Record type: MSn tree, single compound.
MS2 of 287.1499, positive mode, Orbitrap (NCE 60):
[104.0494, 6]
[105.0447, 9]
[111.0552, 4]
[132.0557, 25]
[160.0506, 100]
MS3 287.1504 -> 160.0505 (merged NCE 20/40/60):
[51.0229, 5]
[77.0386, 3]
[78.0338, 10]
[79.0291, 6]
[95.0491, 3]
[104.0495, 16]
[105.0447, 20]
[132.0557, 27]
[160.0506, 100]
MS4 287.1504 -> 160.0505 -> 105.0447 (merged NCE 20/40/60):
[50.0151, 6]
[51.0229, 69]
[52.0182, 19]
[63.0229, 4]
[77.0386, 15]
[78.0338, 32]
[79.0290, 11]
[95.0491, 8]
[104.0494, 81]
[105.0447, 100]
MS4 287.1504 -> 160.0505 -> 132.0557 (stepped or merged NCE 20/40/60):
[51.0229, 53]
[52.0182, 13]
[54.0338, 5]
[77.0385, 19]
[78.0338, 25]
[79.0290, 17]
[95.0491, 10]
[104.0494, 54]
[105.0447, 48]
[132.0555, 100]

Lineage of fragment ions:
C15H19N4O2+ -(C7H13NO)-> C8H6N3O+ -(C2HNO)-> C6H5N2+
C15H19N4O2+ -(C7H13NO)-> C8H6N3O+ -(CO)-> C7H6N3+
{"adduct": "[M+H]+", "formula": "C15H18N4O2", "smiles": "CC1(C)OCC2CC21NC(=O)c1cnn2ccc(N)cc12", "name": "5-amino-N-{2,2-dimethyl-3-oxabicyclo[3.1.0]hexan-1-yl}pyrazolo[1,5-a]pyridine-3-carboxamide"}
